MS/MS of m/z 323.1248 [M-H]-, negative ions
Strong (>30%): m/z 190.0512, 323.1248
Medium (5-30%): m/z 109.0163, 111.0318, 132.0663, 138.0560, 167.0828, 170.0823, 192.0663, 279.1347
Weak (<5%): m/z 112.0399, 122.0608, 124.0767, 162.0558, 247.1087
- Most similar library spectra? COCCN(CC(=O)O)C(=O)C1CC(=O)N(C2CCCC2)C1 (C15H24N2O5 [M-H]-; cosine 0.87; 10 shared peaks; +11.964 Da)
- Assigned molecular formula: C15H20N2O6
- Identify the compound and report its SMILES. COCCN(CC(=O)O)C(=O)C1CC(=O)N(Cc2ccco2)C1
- Instrument: Bruker timsTOF Pro 2
- Collision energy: stepped 20/40/60 eV
- CCS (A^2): 180.3
